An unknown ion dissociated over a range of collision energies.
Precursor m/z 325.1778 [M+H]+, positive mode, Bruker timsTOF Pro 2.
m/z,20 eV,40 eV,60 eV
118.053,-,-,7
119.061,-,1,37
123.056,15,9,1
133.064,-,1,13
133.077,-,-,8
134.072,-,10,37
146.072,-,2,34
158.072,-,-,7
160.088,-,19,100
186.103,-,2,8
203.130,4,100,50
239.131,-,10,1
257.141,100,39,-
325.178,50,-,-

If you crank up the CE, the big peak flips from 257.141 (C14H17N4O+) to 160.088 (C9H10N3+).
{"formula": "C17H20N6O", "smiles": "O=C(CCn1cccn1)N1CCN(c2nc3ccccc3[nH]2)CC1", "name": "1-[4-(1H-1,3-benzodiazol-2-yl)piperazin-1-yl]-3-(1H-pyrazol-1-yl)propan-1-one"}
